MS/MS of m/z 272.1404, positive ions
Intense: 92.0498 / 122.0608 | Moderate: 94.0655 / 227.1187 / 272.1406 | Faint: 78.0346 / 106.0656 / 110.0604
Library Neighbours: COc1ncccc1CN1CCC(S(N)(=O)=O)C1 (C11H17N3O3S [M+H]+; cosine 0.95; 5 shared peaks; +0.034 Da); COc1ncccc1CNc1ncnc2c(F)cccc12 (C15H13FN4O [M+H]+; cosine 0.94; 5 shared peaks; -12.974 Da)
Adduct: [M+H]+
Formula: C15H17N3O2
Fragments: 227.1187 C14H15N2O+; 122.0608 C7H8NO+; 94.0655 C6H8N+; 92.0498 C6H6N+
Groups: amide, methoxy, secondary amine, benzene ring, pyridine
Smiles: COc1ncccc1CNC(C(N)=O)c1ccccc1
Name: 2-{[(2-methoxypyridin-3-yl)methyl]amino}-2-phenylacetamide
Instrument: Bruker timsTOF Pro 2
Collision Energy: stepped 20/40/60 eV
Ccs: 160.3
